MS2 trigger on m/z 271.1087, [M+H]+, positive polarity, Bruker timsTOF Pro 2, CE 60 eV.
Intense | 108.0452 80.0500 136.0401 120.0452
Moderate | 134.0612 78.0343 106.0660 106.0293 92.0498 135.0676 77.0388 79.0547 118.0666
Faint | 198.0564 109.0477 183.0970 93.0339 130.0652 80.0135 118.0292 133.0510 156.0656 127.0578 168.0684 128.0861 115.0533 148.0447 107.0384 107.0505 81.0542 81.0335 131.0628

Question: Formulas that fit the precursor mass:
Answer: C13H19O4P (-2.5 ppm), C15H14N2O3 (+3.6 ppm), C13H11FN6 (-5.5 ppm), C10H15ClN6O (+6.8 ppm); 28 CHNOPSFCl formulas within 10 ppm
Question: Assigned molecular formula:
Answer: C15H14N2O3
Question: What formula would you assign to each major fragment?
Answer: 136.0401 C7H6NO2+, 134.0612 C8H8NO+, 120.0452 C7H6NO+, 108.0452 C6H6NO+, 106.0660 C7H8N+, 106.0293 C6H4NO+, 80.0500 C5H6N+, 78.0343 C5H4N+
Question: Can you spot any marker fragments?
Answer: 77.0388 = phenyl
Question: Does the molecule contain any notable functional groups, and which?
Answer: amide; benzene ring
Question: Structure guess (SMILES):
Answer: O=C(c1coc(C2CC2)n1)N1CCOc2ccccc21
